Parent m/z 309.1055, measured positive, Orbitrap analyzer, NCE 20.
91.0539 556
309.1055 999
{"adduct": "[M+H]+", "formula": "C18H16N2OS", "fragments": "91.0539 C7H7+", "diagnostic_ions": "91.0539 = benzyl/tropylium", "smiles": "Cc1ccc2c(c1)N=C1C(CC(=O)N1Cc1ccccc1)S2"}
